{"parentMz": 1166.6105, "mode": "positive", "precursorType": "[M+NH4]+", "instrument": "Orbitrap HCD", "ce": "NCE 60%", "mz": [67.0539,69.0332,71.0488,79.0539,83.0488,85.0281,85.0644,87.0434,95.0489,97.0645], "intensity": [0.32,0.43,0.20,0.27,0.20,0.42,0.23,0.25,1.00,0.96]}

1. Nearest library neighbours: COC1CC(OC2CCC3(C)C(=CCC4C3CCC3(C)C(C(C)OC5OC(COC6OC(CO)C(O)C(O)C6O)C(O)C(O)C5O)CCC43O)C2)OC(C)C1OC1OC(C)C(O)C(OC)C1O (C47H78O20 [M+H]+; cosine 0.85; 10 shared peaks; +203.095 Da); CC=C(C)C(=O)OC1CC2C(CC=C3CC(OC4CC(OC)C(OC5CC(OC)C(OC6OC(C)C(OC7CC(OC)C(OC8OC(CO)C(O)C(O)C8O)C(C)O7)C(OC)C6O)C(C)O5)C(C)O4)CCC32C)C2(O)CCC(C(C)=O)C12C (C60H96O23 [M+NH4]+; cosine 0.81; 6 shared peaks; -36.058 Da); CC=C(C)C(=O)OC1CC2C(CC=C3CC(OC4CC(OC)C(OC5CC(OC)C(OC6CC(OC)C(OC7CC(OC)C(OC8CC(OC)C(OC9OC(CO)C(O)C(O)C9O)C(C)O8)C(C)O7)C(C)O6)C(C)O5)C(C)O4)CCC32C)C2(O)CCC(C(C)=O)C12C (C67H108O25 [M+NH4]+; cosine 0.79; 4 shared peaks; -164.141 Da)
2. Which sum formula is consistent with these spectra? C59H88O22
3. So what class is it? Lipids and lipid-like molecules > Steroids and steroid derivatives > Steroidal glycosides
4. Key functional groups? ester, alcohol, methoxy, glycoside, benzene ring, steroid-type tetracycle
5. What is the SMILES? COC1CC(OC2CCC3(C)C(=CCC4C3C(OC(C)=O)C(OC(=O)C=Cc3ccccc3)C3(C)C(C(C)O)CCC43O)C2)OC(C)C1OC1CC(OC)C(OC2OC(C)C(OC3OC(CO)C(O)C(O)C3O)C(OC)C2O)C(C)O1
